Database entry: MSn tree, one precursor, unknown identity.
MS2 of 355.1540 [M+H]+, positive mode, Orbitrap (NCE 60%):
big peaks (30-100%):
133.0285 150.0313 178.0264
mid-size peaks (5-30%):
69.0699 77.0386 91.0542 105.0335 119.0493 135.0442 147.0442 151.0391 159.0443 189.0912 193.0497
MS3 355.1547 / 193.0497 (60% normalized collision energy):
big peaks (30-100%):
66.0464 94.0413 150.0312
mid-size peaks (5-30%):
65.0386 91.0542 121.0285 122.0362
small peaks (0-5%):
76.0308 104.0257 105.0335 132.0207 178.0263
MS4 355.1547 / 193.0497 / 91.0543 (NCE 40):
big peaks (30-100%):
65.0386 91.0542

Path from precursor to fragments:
C21H23O5+, minus C11H14O gives C10H9O4+, minus C3H2O4 gives C7H7+
- Write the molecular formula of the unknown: C21H22O5
- Which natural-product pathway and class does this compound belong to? Shikimates and Phenylpropanoids; Flavonoids; Chalcones
- Which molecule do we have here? Licochalcone D
- Structural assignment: COc1c(C=CC(=O)c2ccc(O)c(CC=C(C)C)c2)ccc(O)c1O
